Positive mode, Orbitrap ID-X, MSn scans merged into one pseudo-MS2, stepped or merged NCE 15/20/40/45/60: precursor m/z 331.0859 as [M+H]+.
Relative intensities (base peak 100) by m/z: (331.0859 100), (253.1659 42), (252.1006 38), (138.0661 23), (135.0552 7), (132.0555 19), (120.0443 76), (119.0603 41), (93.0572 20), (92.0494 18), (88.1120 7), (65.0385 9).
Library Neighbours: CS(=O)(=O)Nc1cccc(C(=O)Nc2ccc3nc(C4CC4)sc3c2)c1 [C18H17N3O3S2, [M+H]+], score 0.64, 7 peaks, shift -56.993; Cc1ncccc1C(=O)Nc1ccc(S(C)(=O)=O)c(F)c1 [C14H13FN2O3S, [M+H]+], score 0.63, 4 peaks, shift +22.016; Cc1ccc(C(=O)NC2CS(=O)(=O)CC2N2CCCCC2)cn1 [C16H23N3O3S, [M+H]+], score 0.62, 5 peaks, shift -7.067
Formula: C15H14N4O3S
Smiles: CS(=O)(=O)Nc1ccc(-c2nc(Cc3cccnc3)no2)cc1
